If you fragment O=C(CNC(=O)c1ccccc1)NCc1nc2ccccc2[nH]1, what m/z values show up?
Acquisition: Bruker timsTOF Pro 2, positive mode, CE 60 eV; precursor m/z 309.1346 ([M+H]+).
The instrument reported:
65.039 <4> 77.039 <100>(C6H5+) 91.055 <98> 96.082 <9> 104.051 <15>(C7H6N+) 105.034 <65>(C7H5O+) 128.107 <5> 131.061 <57>(C8H7N2+) 138.129 <8> 139.023 <8>
